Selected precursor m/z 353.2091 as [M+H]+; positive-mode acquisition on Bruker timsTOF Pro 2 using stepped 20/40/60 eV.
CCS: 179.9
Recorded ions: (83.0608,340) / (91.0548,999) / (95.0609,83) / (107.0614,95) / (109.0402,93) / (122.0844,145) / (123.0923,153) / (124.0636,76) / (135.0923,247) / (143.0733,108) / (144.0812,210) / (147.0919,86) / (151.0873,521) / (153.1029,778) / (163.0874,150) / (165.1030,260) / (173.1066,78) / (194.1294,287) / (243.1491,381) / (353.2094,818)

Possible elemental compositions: C16H33FN2OS2 (0.0 ppm), C19H24N6O (+1.9 ppm), C17H29N4O2P (-2.8 ppm), C14H30FN4O3P (-6.1 ppm), C19H29FN2OS (+9.5 ppm); 36 CHNOPSFCl formulas within 10 ppm
Which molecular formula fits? C19H24N6O
Note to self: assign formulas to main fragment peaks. 153.1029 C8H13N2O+, 151.0873 C8H11N2O+, 91.0548 C7H7+
The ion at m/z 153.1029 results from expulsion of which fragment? C11H12N4
Fingerprint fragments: 91.0548 = benzyl/tropylium
Double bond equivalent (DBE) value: 11
Q: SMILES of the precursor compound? Cn1ccnc1C1OCCC1CNCc1cnnn1Cc1ccccc1
